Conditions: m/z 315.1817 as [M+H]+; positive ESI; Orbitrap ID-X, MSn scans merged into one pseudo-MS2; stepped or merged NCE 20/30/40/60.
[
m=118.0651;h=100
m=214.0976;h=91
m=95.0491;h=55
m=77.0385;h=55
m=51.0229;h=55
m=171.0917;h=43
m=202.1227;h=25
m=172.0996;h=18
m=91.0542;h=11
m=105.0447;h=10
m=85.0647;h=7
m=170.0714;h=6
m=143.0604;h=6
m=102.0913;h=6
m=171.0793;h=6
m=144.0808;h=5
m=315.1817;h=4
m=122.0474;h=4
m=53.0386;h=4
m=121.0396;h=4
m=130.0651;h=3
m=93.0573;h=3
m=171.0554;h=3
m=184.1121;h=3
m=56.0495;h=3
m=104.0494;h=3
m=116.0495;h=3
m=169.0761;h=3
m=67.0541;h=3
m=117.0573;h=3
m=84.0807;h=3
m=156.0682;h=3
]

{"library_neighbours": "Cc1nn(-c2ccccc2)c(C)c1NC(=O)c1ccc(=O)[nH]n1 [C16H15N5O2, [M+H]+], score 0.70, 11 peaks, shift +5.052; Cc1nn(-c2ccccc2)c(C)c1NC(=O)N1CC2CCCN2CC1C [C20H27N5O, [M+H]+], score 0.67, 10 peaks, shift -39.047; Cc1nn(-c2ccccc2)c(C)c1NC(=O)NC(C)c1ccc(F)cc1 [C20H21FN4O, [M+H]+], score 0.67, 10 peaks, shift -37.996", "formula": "C17H22N4O2", "fragments": "214.0976 C12H12N3O+; 95.0491 C6H7O+; 77.0385 C6H5+", "groups": "urea, benzene ring, pyrazole", "smiles": "Cc1nn(-c2ccccc2)c(C)c1NC(=O)NCC1CCCO1"}
